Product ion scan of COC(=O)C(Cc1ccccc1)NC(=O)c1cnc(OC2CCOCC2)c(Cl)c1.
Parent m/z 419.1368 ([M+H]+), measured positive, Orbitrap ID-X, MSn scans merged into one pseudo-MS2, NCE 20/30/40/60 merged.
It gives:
m/z (Th): 72.9838 99.9947 146.0003 155.9845 240.0422 275.0585 335.0791 359.1150
I: 100 7 10 79 34 7 27 13
annotation: - [C4H3ClN+] - [C6H3ClNO2+] [C11H11ClNO3+] [C14H12ClN2O2+] [C16H16ClN2O4+] [C19H20ClN2O3+]
